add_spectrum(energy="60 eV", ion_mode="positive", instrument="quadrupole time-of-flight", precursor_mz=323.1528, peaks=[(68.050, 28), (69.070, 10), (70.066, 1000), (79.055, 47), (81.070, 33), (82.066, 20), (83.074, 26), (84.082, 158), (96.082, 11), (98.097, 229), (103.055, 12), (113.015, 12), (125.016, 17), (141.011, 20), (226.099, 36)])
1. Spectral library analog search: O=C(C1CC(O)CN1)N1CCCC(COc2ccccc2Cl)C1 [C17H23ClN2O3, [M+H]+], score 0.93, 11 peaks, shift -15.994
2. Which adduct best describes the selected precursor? [M+H]+
3. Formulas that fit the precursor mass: C17H23ClN2O2 (+2.2 ppm), C15H19FN4O3 (+4.4 ppm), C12H20F6N2O (-7.6 ppm); 39 CHNOPSFCl formulas within 10 ppm
4. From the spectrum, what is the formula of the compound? C17H23ClN2O2
5. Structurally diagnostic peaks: 84.082 = tetrahydropyridinium (piperidine type); 70.066 = pyrrolinium (proline/pyrrolidine immonium)
6. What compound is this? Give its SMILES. O=C(C1CCCN1)N1CCCC(COc2ccccc2Cl)C1
